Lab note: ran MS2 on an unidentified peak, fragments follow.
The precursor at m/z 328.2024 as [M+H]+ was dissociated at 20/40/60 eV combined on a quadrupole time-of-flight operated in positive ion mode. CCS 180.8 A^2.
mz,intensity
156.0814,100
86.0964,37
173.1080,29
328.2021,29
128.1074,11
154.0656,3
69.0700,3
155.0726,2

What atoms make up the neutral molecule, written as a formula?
C19H25N3O2
SMILES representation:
CC(=O)NC(C(=O)NCCc1cccc2cccnc12)C(C)(C)C
